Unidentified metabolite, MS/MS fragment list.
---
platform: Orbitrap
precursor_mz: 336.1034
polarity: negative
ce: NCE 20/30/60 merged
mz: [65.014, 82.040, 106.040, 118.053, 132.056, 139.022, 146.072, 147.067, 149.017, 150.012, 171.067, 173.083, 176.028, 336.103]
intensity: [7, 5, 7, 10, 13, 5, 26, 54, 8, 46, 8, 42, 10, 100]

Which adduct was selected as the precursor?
[M-H]-
Molecular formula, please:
C16H15N7S
Putative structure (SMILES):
Cc1cc(NC2CN(c3ncnc4ccsc34)C2)n2nccc2n1
Chemical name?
N-{5-methylpyrazolo[1,5-a]pyrimidin-7-yl}-1-{thieno[3,2-d]pyrimidin-4-yl}azetidin-3-amine
